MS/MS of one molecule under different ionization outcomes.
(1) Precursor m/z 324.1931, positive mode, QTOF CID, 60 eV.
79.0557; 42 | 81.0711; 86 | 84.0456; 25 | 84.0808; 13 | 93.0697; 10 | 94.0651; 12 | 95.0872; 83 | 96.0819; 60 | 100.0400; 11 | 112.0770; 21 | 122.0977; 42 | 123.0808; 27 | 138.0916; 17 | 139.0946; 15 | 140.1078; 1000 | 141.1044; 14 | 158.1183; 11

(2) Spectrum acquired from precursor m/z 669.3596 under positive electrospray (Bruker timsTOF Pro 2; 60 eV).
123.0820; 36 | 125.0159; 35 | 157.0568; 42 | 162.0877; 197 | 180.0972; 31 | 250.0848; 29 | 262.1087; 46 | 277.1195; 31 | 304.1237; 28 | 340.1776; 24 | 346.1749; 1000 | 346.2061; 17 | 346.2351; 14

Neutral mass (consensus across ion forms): 323.1858 from 324.1931 as [M+H]+; 323.1852 from 669.3596 as [2M+Na]+
Question: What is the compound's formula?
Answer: C16H25N3O4
Question: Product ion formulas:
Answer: from the [M+H]+ precursor, 140.1078 C8H14NO+; 96.0819 C6H10N+; 95.0872 C7H11+; 81.0711 C6H9+; 79.0557 C6H7+
Question: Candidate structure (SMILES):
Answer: C(=O)(O)CCC1CCCCN1C(=O)CCc1nc(C(C)C)no1
Question: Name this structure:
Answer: 3-(1-{3-[3-(propan-2-yl)-1,2,4-oxadiazol-5-yl]propanoyl}piperidin-2-yl)propanoic acid
